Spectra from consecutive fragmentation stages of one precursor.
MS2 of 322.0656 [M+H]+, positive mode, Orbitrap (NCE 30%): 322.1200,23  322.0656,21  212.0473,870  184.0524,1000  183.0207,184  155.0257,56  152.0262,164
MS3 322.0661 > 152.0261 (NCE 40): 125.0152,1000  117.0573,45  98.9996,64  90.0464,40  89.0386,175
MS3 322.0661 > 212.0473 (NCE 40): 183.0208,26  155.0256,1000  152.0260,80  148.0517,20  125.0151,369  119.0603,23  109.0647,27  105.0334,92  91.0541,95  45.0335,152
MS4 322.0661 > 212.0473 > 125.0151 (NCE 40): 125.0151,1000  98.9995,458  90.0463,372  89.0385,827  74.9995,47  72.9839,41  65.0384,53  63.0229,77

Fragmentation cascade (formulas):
C16H17ClNO2S+ -(C8H10O2S)-> C8H7ClN+
C16H17ClNO2S+ -(C6H6S)-> C10H11ClNO2+ -(C3H5NO2)-> C7H6Cl+
- Chemical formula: C16H16ClNO2S
- Any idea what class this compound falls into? Carboxylic acids and derivatives / Amino acids, peptides, and analogues
- Structure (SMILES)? COC(=O)C(c1ccccc1Cl)N1CCc2ccsc2C1
